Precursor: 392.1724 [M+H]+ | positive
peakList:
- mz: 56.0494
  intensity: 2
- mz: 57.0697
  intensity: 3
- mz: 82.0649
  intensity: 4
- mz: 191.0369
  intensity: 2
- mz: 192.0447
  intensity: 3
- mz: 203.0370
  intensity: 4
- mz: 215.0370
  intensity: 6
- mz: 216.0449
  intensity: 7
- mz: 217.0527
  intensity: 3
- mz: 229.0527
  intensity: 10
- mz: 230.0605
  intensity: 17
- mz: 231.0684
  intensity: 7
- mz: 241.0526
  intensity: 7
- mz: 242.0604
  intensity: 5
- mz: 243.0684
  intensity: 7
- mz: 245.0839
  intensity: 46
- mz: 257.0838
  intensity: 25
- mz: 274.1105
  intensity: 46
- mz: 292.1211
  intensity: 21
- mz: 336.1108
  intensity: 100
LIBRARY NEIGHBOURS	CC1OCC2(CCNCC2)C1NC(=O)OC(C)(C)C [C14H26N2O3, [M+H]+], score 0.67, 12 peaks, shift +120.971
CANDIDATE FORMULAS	C10H26FN7O6S (+0.5 ppm), C20H29Cl2F2N (+1.6 ppm), C20H26ClN3O3 (-2.9 ppm), C14H29F3N3O2PS (-4.8 ppm); 50 CHNOPSFCl formulas within 5 ppm
FORMULA	C20H26ClN3O3
PRECURSOR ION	C20H27ClN3O3+
FRAGMENTS	336.1108 C16H19ClN3O3+, 274.1105 C15H17ClN3+, 245.0839 C14H14ClN2+
SMILES	CC(C)(C)OC(=O)N1CCC(C(C)(O)c2ccc3cnc(Cl)cc3n2)CC1
INSTRUMENT	Orbitrap ID-X, MSn scans merged into one pseudo-MS2
COLLISION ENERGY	stepped or merged NCE 15/20/40/60
